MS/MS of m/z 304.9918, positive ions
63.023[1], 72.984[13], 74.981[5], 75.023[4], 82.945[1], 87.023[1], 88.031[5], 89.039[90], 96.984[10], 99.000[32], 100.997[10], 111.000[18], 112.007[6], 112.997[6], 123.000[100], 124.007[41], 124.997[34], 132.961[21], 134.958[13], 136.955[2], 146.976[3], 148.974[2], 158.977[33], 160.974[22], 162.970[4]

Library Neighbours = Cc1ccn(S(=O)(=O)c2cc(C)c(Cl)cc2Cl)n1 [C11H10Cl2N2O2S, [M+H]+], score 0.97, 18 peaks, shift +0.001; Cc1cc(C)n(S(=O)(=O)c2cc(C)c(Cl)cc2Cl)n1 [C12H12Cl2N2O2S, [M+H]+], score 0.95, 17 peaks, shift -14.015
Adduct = [M+H]+
Neutral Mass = 303.9840
Formula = C11H10Cl2N2O2S
Fragments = 124.007 C7H5Cl+; 123.000 C7H4Cl+; 89.039 C7H5+
Smiles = c1(Cl)c(S(=O)(=O)n2ccc(C)n2)ccc(Cl)c1C
Name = 1-(2,4-dichloro-3-methylbenzenesulfonyl)-3-methyl-1H-pyrazole
Instrument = Bruker timsTOF Pro 2
Collision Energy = 60 eV
Ccs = 157.8
